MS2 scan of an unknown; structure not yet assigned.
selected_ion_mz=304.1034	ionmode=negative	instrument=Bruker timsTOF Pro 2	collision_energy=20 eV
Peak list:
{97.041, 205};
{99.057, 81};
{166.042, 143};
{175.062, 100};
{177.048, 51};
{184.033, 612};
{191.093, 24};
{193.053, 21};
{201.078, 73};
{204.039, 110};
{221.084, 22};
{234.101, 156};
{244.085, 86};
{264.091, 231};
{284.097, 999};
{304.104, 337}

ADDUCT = [M-H]-
NEUTRAL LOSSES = FH (hydrogen fluoride) to 284.097
FORMULA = C11H14F3N5O2
SMILES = Cn1cc(C(NC(=O)N2CCNC(=O)C2)C(F)(F)F)cn1
